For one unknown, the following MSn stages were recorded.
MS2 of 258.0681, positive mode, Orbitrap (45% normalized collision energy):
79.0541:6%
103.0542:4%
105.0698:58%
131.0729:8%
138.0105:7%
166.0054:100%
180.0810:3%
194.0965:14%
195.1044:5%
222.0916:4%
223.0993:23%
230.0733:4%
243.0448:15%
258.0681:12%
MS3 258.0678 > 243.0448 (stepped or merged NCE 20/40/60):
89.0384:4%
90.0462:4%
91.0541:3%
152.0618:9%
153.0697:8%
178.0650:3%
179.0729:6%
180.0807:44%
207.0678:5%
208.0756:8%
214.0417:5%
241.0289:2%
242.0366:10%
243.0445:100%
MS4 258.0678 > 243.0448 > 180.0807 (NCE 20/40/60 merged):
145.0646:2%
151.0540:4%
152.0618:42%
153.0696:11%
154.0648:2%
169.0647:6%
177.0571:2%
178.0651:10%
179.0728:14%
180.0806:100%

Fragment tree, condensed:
C15H13ClNO+ -(CH3)-> C14H10ClNO+ -(CClO)-> C13H10N+
adduct: [M+H]+
formula: C15H12ClNO
smiles: Cc1ccc(C2=Nc3ccc(Cl)cc3OC2)cc1
